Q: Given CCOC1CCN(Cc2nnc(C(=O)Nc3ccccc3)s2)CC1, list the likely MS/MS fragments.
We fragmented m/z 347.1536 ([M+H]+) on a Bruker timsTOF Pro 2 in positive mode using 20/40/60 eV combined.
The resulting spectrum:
70.065|28 = C4H8N+, 71.050|26 = C4H7O+, 96.082|31 = C6H10N+, 98.097|162 = C6H12N+, 99.081|56 = C6H11O+, 114.092|28 = C6H12NO+, 142.124|999 = C8H16NO+, 347.154|65 = C17H23N4O2S+
Collision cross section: 192.8
